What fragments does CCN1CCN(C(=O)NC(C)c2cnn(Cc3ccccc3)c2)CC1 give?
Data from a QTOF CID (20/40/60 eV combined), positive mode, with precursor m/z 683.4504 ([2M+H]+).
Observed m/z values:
115.1234 (999), 141.1037 (40), 158.1292 (20), 184.1450 (51), 185.1078 (222), 342.2295 (471)
